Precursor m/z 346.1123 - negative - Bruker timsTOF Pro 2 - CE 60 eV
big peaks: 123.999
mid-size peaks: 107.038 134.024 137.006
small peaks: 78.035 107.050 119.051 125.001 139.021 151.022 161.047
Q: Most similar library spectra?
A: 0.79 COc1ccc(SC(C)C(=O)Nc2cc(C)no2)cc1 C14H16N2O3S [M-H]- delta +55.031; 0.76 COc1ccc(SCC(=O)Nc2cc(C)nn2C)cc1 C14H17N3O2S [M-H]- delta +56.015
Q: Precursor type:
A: [M-H]-
Q: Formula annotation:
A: C18H21NO4S
Q: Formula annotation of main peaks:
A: 137.006 C7H5OS-; 134.024 C7H4NO2-; 123.999 C6H4OS-
Q: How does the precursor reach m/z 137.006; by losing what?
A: C11H15NO3
Q: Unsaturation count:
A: 9
Q: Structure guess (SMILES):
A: c1c(CNC(=O)C(C)Sc2ccc(OC)cc2)ccc(O)c1OC
